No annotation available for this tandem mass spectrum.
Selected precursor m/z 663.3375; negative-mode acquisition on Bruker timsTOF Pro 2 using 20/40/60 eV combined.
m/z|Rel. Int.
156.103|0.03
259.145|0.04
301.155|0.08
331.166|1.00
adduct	[2M-H]-
formula	C18H24N2O4
smiles	C1CC(CCC(=O)O)CCN1C(=O)C1CCOC1c1ccncc1
